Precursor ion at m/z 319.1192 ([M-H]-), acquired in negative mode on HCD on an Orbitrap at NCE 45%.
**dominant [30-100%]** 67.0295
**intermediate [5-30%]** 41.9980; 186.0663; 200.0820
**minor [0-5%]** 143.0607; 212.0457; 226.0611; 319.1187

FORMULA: C18H16N4O2
DIAGNOSTIC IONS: 41.9980 = cyanate
RDBE: 13
SMILES: Cc1ccc(NC(=O)c2[nH]cnc2C(=O)Nc2ccccc2)cc1
